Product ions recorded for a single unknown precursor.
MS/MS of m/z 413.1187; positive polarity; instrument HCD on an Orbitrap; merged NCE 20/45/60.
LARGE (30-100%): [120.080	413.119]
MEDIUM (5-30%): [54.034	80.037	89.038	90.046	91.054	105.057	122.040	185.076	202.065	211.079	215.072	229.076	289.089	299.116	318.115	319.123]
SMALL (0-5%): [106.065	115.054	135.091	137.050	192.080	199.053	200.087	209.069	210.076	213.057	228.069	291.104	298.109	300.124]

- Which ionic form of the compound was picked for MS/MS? [M+H]+
- Which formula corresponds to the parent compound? C19H17FN6O2S
- Annotation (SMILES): CNS(=O)(=O)c1ccc(CNc2ccc3nnc(-c4ccccc4F)n3n2)cc1
